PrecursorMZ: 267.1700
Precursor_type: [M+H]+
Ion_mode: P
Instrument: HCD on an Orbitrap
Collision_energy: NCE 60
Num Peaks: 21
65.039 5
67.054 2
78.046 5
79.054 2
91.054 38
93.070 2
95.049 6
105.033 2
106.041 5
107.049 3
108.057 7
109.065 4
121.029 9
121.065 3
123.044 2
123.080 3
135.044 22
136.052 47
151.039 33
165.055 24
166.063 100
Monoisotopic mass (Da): 266.1630. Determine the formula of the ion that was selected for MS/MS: C14H23N2O3+. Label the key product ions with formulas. 166.063 C9H10O3+; 165.055 C9H9O3+; 151.039 C8H7O3+; 136.052 C8H8O2+; 135.044 C8H7O2+; 121.029 C7H5O2+; 108.057 C7H8O+; 91.054 C7H7+. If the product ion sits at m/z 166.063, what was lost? C5H13N2. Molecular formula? C14H22N2O3. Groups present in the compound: methoxy, secondary amine, tertiary amine, benzene ring, piperazine. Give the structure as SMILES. COc1ccc(CN2CCNCC2)c(OC)c1OC. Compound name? Trimetazidine.
